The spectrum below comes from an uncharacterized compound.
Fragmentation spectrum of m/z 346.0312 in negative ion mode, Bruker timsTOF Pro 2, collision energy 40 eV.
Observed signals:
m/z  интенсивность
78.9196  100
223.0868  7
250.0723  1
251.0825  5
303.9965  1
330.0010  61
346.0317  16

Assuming [M-H]-, subtracting the adduct gives 346.0312 + 1.0073 = 347.0385 Da for the neutral.
Allowing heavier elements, C14H14BrN5O fits at +0.9 ppm (RDBE 10).
Peak-by-peak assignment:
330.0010 C13H9BrN5O-, loss of CH4
251.0825 C13H9N5O-, loss of CH4Br
78.9196 Br-, loss of C14H13N5O; bromide
We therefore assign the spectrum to COc1cc(Nc2nc(C)nc3c2cnn3C)ccc1Br, a compound of formula C14H14BrN5O.
